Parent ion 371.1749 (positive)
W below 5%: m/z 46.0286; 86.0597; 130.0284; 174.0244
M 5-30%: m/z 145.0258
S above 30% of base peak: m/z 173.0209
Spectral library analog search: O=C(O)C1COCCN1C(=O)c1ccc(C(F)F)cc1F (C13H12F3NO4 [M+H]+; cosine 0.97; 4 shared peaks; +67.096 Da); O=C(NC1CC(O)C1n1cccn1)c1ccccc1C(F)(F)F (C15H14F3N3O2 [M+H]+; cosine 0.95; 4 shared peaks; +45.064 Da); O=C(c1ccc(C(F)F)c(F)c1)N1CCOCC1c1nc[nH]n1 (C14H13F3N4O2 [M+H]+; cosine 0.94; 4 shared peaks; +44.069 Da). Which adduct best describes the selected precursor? [M+H-H2O]+. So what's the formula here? C17H24BF3N2O4. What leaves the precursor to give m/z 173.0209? C9H19BN2O2. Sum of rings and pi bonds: 6. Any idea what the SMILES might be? CC(C)CC(NC(=O)C(C)(C)NC(=O)c1ccccc1C(F)(F)F)B(O)O. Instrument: Orbitrap ID-X. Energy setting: NCE 60.
